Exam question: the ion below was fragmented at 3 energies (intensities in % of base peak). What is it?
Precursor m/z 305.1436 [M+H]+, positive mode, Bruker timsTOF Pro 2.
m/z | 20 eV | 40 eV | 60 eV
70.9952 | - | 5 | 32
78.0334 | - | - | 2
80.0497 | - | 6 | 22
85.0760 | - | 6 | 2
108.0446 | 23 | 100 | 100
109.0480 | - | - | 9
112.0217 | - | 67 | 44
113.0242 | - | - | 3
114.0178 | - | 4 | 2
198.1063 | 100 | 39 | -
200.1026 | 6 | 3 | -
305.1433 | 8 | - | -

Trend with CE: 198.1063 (C9H16N3S+) dominant early, 108.0446 (C6H6NO+) dominant late.
FRAGMENTS	198.1063 C9H16N3S+; 112.0217 C5H6NS+; 108.0446 C6H6NO+; 80.0497 C5H6N+
FORMULA	C15H20N4OS
SMILES	Cc1nc(CN2CCN(C(=O)c3c[nH]cc3C)CC2)cs1
